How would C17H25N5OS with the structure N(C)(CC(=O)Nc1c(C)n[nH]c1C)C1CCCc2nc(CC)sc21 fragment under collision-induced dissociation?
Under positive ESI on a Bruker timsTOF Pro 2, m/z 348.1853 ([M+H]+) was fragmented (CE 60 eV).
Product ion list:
- S, 30-100%: 77.039; 111.026; 124.087; 166.070
- M, 5-30%: 67.054; 70.995; 78.047; 82.065; 85.012; 94.065; 95.060; 109.077; 110.071; 112.023; 126.037; 132.081; 138.066; 140.053; 152.055; 164.050
